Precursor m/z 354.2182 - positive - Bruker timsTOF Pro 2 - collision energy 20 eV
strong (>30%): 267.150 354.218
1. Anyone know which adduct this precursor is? [M+H]+
2. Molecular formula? C21H27N3O2
3. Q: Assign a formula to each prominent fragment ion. 267.150 C17H19N2O+
4. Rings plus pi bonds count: 10
5. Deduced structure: N#CC1(c2ccc(C(=O)N3CCCCC3CN3CCOCC3)cc2)CC1
6. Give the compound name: 1-(4-{2-[(morpholin-4-yl)methyl]piperidine-1-carbonyl}phenyl)cyclopropane-1-carbonitrile
